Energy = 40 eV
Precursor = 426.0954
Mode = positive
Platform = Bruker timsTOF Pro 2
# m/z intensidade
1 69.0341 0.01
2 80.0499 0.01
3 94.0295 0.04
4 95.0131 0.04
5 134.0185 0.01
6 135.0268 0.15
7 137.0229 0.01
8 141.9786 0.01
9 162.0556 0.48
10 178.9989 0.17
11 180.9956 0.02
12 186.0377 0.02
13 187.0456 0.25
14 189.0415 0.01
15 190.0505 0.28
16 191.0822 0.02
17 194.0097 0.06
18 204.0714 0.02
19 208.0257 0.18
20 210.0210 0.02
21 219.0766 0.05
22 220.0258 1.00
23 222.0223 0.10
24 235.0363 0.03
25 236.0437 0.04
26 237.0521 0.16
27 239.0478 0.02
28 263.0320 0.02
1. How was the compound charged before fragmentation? [M+H]+
2. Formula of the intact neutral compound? C21H19N3O3S2
3. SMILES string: Cc1nc(-c2cc3c(s2)CCN(C(=O)Cc2nc(-c4ccco4)oc2C)C3)cs1
